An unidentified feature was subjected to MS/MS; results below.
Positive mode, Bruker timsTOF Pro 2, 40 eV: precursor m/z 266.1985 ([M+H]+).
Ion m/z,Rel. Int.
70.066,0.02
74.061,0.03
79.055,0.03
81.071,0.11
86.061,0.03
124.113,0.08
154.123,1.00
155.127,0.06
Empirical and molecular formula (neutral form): C13H23N5O. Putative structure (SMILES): CCCn1nnnc1CN1CCOC2(CCCC2)C1. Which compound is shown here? 9-[(1-propyl-1H-1,2,3,4-tetrazol-5-yl)methyl]-6-oxa-9-azaspiro[4.5]decane.
